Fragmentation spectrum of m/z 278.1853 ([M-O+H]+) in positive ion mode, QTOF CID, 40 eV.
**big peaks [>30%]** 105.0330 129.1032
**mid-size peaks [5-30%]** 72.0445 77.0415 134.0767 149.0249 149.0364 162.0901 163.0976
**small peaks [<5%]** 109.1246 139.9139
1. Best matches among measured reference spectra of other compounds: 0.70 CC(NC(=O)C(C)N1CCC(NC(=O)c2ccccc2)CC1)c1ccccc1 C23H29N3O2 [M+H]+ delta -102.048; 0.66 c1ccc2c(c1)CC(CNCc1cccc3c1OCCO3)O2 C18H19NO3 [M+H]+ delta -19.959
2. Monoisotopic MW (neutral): 293.1739
3. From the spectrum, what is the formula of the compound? C15H23N3O3
4. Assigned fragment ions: 129.1032 C6H13N2O+; 105.0330 C7H5O+; 72.0445 C3H6NO+
5. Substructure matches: amide; primary amine; pyridine
6. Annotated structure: CCCOc1cncc(NC(=O)C(N)C2CCOCC2)c1
